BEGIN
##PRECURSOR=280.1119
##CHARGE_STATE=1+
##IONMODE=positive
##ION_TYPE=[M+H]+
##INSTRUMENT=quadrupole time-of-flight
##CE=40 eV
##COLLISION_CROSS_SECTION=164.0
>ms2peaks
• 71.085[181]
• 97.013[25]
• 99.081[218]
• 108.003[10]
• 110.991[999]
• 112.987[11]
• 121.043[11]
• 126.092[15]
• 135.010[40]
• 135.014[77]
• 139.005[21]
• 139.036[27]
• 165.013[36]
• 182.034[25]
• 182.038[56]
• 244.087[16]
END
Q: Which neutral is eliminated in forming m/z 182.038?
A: C6H10O
Q: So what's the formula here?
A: C13H17N3O2S
Q: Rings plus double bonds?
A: 7
Q: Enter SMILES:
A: CC(C)(C)CC(=O)NCc1noc(-c2cccs2)n1
